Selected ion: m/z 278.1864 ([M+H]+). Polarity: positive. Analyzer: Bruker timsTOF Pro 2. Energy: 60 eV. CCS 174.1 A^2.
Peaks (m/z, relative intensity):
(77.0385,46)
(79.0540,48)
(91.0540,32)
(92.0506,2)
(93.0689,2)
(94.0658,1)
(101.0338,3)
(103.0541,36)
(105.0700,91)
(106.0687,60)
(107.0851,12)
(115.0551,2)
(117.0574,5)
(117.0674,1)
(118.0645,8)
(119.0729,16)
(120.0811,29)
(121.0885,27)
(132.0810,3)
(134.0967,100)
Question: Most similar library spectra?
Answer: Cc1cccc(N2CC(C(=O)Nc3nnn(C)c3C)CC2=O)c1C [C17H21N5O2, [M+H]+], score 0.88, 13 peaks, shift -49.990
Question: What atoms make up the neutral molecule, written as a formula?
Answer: C15H23N3O2
Question: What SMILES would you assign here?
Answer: Cc1ccc(NCC(=O)NC(=O)NCC(C)C)c(C)c1
